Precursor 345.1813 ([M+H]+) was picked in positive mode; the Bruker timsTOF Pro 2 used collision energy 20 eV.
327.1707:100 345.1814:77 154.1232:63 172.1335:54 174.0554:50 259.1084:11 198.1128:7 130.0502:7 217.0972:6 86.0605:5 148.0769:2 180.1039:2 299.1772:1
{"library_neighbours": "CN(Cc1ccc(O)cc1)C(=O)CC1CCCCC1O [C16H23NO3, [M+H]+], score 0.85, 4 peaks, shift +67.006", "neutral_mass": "344.1736", "candidate_formulas": "C12H30ClN4O3P (-1.1 ppm), C19H24N2O4 (+1.2 ppm), C14H24F4N2O3 (+5.0 ppm), C13H26F2N2O6 (-5.4 ppm), C14H30F2N2OS2 (-8.0 ppm); 51 CHNOPSFCl formulas within 10 ppm", "formula": "C19H24N2O4", "groups": "amide, alcohol, methoxy, benzene ring, indole, morpholine", "name": "2-[4-(5-methoxy-1H-indole-2-carbonyl)morpholin-3-yl]cyclopentan-1-ol", "smiles": "COc1ccc2[nH]c(C(=O)N3CCOCC3C3CCCC3O)cc2c1"}
